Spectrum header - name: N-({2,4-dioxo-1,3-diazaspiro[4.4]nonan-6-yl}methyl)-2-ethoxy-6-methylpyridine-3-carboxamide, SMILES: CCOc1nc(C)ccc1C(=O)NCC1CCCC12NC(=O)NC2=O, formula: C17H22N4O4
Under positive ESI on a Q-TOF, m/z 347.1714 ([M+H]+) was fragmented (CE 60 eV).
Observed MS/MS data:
strong (>30%): 136.039 [C7H6NO2+] 121.076 [C7H9N2+] 108.043 [C6H6NO+] 94.065 [C6H8N+]
medium (5-30%): 154.047 117.044 [C7H5N2+] 80.049 [C5H6N+]
CCS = 242.8
